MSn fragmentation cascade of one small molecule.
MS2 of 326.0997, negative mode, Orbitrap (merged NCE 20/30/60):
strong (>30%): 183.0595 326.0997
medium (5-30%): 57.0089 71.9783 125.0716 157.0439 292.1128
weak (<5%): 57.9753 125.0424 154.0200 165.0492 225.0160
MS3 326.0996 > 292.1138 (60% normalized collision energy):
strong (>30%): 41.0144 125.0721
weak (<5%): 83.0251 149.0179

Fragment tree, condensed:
C14H20N3O2S2- -(H2S)-> C14H18N3O2S-
Q: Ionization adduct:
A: [M-H]-
Q: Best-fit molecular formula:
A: C14H21N3O2S2
Q: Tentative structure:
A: CCc1c(C(=O)NNC(=S)NCC2CCCO2)csc1C
